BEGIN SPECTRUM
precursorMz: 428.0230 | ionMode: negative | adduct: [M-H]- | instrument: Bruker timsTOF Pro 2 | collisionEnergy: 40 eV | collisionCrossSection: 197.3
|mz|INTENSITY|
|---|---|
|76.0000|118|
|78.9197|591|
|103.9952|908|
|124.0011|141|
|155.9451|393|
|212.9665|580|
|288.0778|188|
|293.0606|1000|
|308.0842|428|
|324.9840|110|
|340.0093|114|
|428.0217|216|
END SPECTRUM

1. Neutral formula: C17H15BrF3N3O2
2. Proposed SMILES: CN(Cc1ccc(C(=O)NCC(F)(F)F)cc1)C(=O)c1cncc(Br)c1
